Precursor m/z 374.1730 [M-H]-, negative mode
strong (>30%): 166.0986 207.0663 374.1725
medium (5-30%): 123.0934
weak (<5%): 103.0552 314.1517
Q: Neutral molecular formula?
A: C19H25N3O5
Q: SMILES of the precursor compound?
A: COc1ccc(C(CC(=O)O)NC(=O)c2cc(C(C)(C)C)n[nH]2)cc1OC
Q: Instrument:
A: Bruker timsTOF Pro 2
Q: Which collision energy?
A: stepped 20/40/60 eV
Q: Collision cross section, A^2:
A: 201.8
